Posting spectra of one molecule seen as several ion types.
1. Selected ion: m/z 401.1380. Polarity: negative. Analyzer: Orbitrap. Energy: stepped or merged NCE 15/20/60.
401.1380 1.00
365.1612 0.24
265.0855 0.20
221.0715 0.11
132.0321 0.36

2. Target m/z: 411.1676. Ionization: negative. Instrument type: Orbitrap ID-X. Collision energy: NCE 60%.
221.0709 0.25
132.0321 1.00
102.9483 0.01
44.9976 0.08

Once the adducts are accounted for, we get 366.1686 from 401.1380 as [M+Cl]-; 366.1694 from 411.1676 as [M+HCOO]-.
{"formula": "C20H22N4O3", "smiles": "O=C(NCc1ccccc1)Nc1ccc2onc(CN3CCOCC3)c2c1"}
